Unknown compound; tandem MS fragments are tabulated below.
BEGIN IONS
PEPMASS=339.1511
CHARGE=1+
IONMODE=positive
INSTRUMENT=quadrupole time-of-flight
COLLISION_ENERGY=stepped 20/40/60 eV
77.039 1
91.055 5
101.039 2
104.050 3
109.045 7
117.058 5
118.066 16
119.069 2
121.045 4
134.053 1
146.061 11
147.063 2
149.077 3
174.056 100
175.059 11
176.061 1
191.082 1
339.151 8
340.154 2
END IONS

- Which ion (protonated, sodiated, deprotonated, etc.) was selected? [M+H]+
- Anyone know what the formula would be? C20H19FN2O2
- Inferred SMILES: O=C1CCc2cc(C(=O)NCC3(c4ccc(F)cc4)CC3)ccc2N1
